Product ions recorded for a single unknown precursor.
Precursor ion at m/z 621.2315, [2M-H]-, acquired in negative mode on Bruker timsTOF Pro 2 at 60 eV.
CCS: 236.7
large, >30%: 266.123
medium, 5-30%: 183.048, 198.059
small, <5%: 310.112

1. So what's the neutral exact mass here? 311.1191
2. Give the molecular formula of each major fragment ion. 310.112 C15H20NO4S-, 266.123 C14H20NO2S-, 198.059 C9H12NO2S-, 183.048 C9H11O2S-
3. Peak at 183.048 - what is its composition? C9H11O2S-
4. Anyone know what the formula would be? C15H21NO4S
5. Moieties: carboxylic acid; sulfonamide; benzene ring; piperidine
6. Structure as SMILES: CC(C)c1ccc(S(=O)(=O)N2CCCC(C(=O)O)C2)cc1
